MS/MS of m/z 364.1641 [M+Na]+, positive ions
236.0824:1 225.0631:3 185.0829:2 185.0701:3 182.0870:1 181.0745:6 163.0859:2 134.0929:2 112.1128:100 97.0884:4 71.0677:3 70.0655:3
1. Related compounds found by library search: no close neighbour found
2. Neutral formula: C19H23N3O3
3. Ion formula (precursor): C19H23N3NaO3+
4. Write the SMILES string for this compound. Cc1nn(-c2ccccc2)cc1C(=O)N(C)C1(C(=O)O)CCCCC1
5. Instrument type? Bruker timsTOF Pro 2
6. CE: 40 eV
7. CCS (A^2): 197.8
